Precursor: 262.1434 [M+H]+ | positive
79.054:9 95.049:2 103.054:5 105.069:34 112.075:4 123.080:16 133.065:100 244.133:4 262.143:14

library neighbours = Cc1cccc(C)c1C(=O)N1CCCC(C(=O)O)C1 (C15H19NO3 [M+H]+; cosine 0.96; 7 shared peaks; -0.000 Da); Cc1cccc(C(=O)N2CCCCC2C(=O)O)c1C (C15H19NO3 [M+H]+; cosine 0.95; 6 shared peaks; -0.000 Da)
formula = C15H19NO3
smiles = N1(C(=O)c2cc(C)cc(C)c2)CCCC(C(=O)O)C1
name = 1-(3,5-dimethylbenzoyl)piperidine-3-carboxylic acid
instrument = Orbitrap ID-X
collision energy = stepped or merged NCE 20/30/60
